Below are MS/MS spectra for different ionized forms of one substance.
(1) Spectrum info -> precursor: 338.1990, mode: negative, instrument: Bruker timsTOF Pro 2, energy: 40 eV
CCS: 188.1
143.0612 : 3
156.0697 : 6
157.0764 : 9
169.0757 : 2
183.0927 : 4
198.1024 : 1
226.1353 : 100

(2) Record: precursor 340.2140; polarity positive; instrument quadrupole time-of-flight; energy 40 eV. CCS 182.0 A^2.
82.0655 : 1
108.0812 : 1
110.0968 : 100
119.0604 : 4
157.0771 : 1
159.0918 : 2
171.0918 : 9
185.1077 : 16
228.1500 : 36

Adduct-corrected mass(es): 339.2063 from 338.1990 as [M-H]-, 339.2067 from 340.2140 as [M+H]+.
Formula: C19H25N5O
Fragments: from the [M-H]- precursor, 226.1353 C14H16N3-, 183.0927 C12H11N2-, 157.0764 C10H9N2-, 156.0697 C10H8N2-, 143.0612 C9H7N2-
Smiles: CC(C)c1noc(C(C)N2CCC(c3nc4ccccc4[nH]3)CC2)n1
